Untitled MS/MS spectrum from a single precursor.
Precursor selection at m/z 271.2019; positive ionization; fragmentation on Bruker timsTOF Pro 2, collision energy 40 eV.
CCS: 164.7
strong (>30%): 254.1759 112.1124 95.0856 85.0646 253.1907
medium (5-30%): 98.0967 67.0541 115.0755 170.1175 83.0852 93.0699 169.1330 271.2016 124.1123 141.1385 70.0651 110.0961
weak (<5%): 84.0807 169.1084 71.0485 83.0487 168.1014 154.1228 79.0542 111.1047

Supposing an [M+H]+ ion, M works out to 271.2019 - 1.0073 = 270.1946 Da.
My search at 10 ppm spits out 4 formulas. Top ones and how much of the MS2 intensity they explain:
C14H26N2O3 +1.0 ppm, 100%
C7H23FN8O2 +6.7 ppm, 12%
C12H23FN6 -8.1 ppm, 77%
C14H26F4 -9.0 ppm, 0%
m/z 253.1907: C14H25N2O2+ (C14H26N2O3); unassigned (C12H23FN6).
C14H26N2O3 is favoured by the fragmentation data (+1.0 ppm; RDBE 3).
Diagnostic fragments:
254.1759 C14H24NO3+, loss of ammonia (H3N)
253.1907 C14H25N2O2+, loss of water (H2O)
112.1124 C7H14N+, loss of C7H13NO3
95.0856 C7H11+, loss of C7H16N2O3
85.0646 C5H9O+, loss of C9H18N2O2
Annotated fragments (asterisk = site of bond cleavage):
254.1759 *CCCC(C)C(*)CNC(=O)COCC1CCCO1
253.1907 *CCCC(*)COCC(=O)NCC1NCCCC1C
112.1124 *CC1NCCCC1C
85.0646 *CC1CCCO1
This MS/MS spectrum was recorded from N1CCCC(C)C1CNC(=O)COCC1CCCO1, which has the formula C14H26N2O3.
